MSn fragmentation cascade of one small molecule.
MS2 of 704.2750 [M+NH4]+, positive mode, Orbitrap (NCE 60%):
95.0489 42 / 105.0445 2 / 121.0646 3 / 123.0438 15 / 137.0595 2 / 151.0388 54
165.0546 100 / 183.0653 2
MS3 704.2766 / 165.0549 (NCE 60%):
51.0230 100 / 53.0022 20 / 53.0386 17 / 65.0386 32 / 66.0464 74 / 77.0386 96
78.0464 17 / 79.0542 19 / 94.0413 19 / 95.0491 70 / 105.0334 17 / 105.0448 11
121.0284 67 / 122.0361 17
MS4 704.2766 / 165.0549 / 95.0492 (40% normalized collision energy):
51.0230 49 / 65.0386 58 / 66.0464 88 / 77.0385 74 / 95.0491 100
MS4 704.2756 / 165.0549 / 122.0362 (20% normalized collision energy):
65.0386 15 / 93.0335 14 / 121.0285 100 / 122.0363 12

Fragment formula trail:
C31H46NO17+, minus C22H37NO14 gives C9H9O3+, minus C3H2O2 gives C6H7O+
C31H46NO17+, minus C22H37NO14 gives C9H9O3+, minus C2H3O gives C7H6O2+
{"formula": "C31H42O17", "class": "Lipids and lipid-like molecules / Saccharolipids", "np_class": "Terpenoids; Monoterpenoids; Secoiridoid monoterpenoids", "smiles": "C1=C(C(=O)OC)C(CC(=O)OCC2OC(OCCc3ccc(O)cc3)C(O)C(O)C2O)C(=CC)C(OC2OC(CO)C(O)C(O)C2O)O1", "name": "Nuezhenide", "main_family": "Oleaceae"}
